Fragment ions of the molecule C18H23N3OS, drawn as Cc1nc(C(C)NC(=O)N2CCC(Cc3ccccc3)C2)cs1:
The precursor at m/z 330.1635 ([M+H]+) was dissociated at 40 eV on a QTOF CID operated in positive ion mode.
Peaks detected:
Large, > 30 % at m/z 126.038 [C6H8NS+].
Medium, 5–30 % at m/z 85.011, 91.055 [C7H7+], 117.071 [C9H9+], 145.102 [C11H13+], 162.128 [C11H16N+].
Small, ≤ 5 % at m/z 143.086 [C11H11+], 205.134 [C12H17N2O+].
CCS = 182.0
